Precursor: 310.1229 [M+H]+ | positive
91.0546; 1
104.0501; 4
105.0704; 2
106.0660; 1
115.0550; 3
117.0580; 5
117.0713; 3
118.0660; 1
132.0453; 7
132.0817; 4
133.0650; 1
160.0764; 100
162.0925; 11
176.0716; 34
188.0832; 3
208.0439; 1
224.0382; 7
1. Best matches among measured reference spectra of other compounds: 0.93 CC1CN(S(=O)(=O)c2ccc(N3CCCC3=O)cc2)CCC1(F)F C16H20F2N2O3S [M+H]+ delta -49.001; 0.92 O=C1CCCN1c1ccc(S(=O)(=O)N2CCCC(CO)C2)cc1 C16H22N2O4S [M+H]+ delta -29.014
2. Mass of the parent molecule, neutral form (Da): 309.1147
3. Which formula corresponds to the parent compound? C14H19N3O3S
4. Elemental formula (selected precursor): C14H20N3O3S+
5. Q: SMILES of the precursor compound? NC1CCN(S(=O)(=O)c2ccc(N3CCCC3=O)cc2)C1
6. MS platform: Bruker timsTOF Pro 2
7. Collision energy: 40 eV
8. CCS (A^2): 178.7
